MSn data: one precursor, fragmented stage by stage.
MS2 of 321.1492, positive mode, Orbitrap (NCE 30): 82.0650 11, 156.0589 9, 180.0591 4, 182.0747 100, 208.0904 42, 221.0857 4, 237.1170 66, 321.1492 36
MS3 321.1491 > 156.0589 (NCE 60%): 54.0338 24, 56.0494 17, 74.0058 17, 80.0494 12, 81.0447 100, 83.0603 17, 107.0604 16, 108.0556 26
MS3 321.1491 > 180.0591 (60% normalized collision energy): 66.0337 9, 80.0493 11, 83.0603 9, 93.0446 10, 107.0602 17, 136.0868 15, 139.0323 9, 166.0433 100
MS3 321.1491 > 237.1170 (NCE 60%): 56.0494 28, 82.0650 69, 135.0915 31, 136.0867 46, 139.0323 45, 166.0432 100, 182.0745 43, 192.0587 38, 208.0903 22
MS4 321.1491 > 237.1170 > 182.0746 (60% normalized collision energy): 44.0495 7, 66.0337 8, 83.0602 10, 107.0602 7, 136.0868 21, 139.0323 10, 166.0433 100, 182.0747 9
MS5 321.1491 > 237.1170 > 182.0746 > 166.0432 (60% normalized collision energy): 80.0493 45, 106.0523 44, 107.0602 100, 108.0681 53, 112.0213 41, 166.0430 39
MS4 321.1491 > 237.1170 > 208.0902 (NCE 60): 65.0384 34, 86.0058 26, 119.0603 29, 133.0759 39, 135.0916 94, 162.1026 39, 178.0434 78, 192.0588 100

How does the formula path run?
C14H21N6OS+ -(C8H11N3O)-> C6H10N3S+
C14H21N6OS+ -(C6H11N3O)-> C8H10N3S+
C14H21N6OS+ -(C3H4N2O)-> C11H17N4S+ -(C3H5N)-> C8H12N3S+ -(CH4)-> C7H8N3S+
C14H21N6OS+ -(C3H4N2O)-> C11H17N4S+ -(CH3N)-> C10H14N3S+
ADDUCT: [M+H]+
FORMULA: C14H20N6OS
SMILES: CSc1ncc(C)c(N2CCN(Cc3noc(C)n3)CC2)n1
